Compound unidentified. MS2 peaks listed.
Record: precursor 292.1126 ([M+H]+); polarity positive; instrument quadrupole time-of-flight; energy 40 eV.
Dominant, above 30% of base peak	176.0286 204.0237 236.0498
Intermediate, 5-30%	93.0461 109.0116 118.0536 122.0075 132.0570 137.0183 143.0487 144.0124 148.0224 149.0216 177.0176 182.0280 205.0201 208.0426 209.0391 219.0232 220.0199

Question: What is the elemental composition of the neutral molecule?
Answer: C14H17N3O2S
Question: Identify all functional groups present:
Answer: ester; methoxy; pyrazole; thiazole
Question: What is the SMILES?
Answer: c1c(C=Cc2ncc(C(=O)OC)s2)cnn1C(C)(C)C
